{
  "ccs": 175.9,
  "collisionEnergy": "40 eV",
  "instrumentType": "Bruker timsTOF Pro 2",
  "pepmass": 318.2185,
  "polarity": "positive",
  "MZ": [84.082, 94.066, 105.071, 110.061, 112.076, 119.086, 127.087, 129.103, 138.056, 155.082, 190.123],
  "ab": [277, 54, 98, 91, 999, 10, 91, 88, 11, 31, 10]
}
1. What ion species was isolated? [M+H]+
2. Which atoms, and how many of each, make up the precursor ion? C18H28N3O2+
3. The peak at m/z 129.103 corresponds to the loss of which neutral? C12H15NO
4. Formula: C18H27N3O2
5. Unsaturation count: 7
6. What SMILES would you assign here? CC(C)(CNC(=O)N1CCC(C(N)=O)CC1)c1cccc(C)c1
